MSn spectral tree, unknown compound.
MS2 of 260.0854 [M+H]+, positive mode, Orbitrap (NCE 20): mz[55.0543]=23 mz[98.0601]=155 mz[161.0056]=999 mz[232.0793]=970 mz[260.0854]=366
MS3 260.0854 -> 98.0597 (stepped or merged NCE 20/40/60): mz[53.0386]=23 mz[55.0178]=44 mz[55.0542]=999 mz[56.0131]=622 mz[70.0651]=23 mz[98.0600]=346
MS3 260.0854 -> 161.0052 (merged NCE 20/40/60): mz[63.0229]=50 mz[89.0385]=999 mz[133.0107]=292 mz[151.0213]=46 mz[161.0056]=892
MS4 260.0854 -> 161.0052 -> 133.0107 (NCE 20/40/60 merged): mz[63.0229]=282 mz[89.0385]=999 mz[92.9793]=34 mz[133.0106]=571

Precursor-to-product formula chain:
C13H14N3OS+ -(C8H6N2S)-> C5H8NO+
1. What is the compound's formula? C13H13N3OS
2. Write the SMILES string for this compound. O=C(c1ccc(-c2csnn2)cc1)N1CCCC1
